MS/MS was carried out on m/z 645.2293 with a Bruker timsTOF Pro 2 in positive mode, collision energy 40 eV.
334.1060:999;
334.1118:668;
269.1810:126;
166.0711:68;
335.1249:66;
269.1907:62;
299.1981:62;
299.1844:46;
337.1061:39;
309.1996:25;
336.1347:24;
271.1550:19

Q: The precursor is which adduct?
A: [2M+Na]+
Q: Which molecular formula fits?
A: C15H21NO4S
